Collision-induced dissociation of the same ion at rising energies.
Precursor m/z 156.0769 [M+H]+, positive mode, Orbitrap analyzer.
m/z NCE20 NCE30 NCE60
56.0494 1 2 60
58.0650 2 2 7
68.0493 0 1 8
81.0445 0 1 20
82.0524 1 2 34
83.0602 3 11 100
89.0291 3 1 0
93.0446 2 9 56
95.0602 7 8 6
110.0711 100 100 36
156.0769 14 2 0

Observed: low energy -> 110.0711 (C5H8N3+) base peak; high energy -> 83.0602 (C4H7N2+) base peak.
Assign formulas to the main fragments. 110.0711 C5H8N3+, 93.0446 C5H5N2+, 83.0602 C4H7N2+, 82.0524 C4H6N2+, 81.0445 C4H5N2+, 56.0494 C3H6N+. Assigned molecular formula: C6H9N3O2. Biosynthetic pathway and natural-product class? Amino acids and Peptides / Small peptides. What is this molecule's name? L-histidine. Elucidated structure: NC(Cc1cnc[nH]1)C(=O)O.
